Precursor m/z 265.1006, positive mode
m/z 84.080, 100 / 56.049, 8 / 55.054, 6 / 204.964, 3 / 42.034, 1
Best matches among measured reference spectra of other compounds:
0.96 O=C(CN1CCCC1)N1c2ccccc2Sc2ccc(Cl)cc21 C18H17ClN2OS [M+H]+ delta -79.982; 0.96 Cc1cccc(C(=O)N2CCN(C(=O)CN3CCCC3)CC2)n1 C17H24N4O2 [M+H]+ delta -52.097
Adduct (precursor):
[M+H]+
So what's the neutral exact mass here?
264.0932
Possible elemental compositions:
C13H16N2O2S (+0.3 ppm), C11H10F2N6 (-0.7 ppm), C21H12 (-2.2 ppm), C10H17FN2O3S (-4.0 ppm); 11 CHNOPSFCl formulas within 5 ppm
What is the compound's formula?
C13H16N2O2S
Report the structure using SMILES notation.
COc1ccc2nc(OC3CCNCC3)sc2c1
Which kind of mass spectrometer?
Orbitrap ID-X
CE:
NCE 15%
